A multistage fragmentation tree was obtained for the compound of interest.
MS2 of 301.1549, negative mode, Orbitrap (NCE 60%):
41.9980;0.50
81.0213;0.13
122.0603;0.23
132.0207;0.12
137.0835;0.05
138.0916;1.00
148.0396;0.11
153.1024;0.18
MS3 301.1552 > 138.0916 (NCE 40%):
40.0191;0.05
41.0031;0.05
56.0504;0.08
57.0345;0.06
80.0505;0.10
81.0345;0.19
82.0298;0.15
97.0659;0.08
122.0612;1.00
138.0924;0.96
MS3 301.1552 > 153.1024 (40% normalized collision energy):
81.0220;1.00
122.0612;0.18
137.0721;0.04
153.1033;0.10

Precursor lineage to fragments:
C17H21N2O3- -(C9H9NO2)-> C8H12NO-
C17H21N2O3- -(C9H8O2)-> C8H13N2O-
Adduct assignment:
[M-H]-
Which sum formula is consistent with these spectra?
C17H22N2O3
Top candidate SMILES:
COc1ccc(CC(=O)NNC2=CC(=O)CC(C)(C)C2)cc1
